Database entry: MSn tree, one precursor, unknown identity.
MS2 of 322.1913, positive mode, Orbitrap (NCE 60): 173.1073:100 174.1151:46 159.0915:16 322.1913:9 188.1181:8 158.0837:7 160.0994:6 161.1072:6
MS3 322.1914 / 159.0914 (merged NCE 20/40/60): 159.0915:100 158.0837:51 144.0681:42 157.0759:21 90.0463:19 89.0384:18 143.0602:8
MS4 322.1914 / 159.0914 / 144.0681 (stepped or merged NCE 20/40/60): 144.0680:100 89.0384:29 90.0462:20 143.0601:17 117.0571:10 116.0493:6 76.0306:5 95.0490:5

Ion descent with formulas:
C20H24N3O+, minus C10H13NO gives C10H11N2+, minus CH3 gives C9H8N2+
- Ionization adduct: [M+H]+
- Which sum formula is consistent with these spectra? C20H23N3O
- Enter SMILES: CCc1nc2cc(CNC(=O)Cc3ccccc3C)ccc2n1C
- Name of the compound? N-[(2-ETHYL-1-METHYL-1H-1,3-BENZODIAZOL-5-YL)METHYL]-2-(2-METHYLPHENYL)ACETAMIDE
